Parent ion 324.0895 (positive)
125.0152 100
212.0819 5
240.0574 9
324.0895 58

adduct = [M+H]+
neutral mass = 323.0825
candidate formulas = C18H14ClN3O (-1.0 ppm), C12H15F2NO7 (+1.7 ppm), C16H18FNOS2 (+2.6 ppm); 29 CHNOPSFCl formulas within 5 ppm
formula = C18H14ClN3O
fragments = 240.0574 C15H11ClN+; 212.0819 C12H10N3O+; 125.0152 C7H6Cl+
smiles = c1(-c2cc3ccccc3n2Cc2ccccc2Cl)nnc(C)o1
instrument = Orbitrap ID-X
collision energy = NCE 20%
